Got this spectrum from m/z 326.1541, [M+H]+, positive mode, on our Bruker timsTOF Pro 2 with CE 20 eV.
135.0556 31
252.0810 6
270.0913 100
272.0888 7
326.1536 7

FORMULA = C15H23N3O3S
FRAGMENTS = 270.0913 C11H16N3O3S+; 252.0810 C11H14N3O2S+; 135.0556 C7H7N2O+
GROUPS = amide; sulfone; pyrazole
SMILES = CC(C)(C)n1nc(C2CC2)cc1C(=O)NC1CCS(=O)(=O)C1
